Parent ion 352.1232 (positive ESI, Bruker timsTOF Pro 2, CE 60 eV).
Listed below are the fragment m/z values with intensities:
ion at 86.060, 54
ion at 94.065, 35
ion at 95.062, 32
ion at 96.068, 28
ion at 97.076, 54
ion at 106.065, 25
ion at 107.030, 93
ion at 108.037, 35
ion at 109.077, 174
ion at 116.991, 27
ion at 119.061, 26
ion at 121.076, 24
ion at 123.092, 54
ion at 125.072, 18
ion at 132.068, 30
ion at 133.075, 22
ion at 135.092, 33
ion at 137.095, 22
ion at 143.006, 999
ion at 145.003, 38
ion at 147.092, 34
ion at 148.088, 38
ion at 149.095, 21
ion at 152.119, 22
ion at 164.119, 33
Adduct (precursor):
[M+H]+
Uncharged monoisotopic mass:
351.1150
Assigned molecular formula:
C17H19ClFN3O2
Product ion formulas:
143.006 C7H5ClF+, 123.092 C7H11N2+, 109.077 C6H9N2+, 107.030 C7H4F+, 86.060 C4H8NO+
Report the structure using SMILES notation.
Cc1nn(C)cc1C1OCCC1NC(=O)Cc1cccc(Cl)c1F
